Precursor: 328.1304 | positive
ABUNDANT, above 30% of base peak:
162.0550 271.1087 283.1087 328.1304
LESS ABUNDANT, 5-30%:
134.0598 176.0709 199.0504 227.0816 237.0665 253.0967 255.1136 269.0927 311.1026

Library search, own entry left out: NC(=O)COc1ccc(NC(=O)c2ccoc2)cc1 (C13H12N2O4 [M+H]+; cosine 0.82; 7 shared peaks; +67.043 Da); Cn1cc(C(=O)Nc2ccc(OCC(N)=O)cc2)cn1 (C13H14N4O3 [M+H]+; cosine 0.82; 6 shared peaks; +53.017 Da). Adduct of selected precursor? [M+H]+. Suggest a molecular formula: C17H17N3O4. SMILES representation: NC(=O)COc1ccc(NC(=O)c2cc(C3CC3)[nH]c(=O)c2)cc1. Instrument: Orbitrap ID-X. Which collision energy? NCE 30.
